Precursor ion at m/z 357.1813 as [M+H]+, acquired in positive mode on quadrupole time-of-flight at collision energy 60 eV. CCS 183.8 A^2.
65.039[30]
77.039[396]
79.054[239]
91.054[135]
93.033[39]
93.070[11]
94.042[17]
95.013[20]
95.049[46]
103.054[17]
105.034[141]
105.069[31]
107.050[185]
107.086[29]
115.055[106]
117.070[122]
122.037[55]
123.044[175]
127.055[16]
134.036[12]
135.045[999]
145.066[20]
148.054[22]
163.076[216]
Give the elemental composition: C20H24N2O4. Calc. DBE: 10. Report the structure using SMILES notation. O=C(c1ccoc1)N1CCC(NCc2cccc3c2OCCCO3)CC1. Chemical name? N-[(3,4-dihydro-2H-1,5-benzodioxepin-6-yl)methyl]-1-(furan-3-carbonyl)piperidin-4-amine.
